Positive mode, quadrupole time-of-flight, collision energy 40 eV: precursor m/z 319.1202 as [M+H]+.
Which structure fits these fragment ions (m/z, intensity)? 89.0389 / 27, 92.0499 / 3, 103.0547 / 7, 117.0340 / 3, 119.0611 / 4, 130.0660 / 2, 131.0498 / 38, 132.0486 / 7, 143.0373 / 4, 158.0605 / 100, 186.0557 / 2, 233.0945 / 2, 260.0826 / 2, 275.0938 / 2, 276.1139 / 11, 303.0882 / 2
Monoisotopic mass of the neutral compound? 318.1117
Which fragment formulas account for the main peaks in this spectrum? 158.0605 C10H8NO+, 92.0499 C6H6N+
m/z 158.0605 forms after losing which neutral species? C8H7N3O
Formula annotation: C18H14N4O2
Translate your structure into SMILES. Cc1cccnc1-c1noc(-c2cc3ccccc3c(=O)n2C)n1
